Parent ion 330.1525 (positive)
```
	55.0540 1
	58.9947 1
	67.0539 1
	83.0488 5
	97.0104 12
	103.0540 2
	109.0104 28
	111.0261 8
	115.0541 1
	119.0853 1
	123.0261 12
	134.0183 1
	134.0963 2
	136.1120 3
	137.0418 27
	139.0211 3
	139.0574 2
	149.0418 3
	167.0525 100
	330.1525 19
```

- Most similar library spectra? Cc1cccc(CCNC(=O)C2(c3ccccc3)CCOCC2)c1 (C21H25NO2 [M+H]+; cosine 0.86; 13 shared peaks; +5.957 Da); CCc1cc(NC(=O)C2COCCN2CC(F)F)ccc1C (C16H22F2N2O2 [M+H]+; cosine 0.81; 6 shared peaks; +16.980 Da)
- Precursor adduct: [M+H]+
- Formulas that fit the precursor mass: C13H22F3NO5 (+0.7 ppm), C19H23NO2S (+0.8 ppm), C9H21F2N7O2S (+2.0 ppm), C16H24FNO3S (-2.6 ppm), C10H24ClN5O5 (-4.2 ppm); 20 CHNOPSFCl formulas within 5 ppm
- Elemental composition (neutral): C19H23NO2S
- Structure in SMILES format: Cc1cc(C)c(NC(=O)C2(c3cccs3)CCOCC2)c(C)c1
- Instrument: Orbitrap ID-X
- CE: NCE 20/30/60 merged
